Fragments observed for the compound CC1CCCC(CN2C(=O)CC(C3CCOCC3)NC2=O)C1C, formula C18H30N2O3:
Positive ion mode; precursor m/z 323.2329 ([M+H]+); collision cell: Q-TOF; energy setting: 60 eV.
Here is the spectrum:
**abundant, above 30% of base peak** 97.0653 [C6H9O+]
**less abundant, 5-30%** 67.0548 [C5H7+] / 69.0706 [C5H9+] / 77.0393 [C6H5+] / 79.0549 [C6H7+] / 91.0549 [C7H7+] / 93.0707 [C7H9+] / 114.0920 [C6H12NO+]
Ion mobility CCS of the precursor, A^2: 181.9
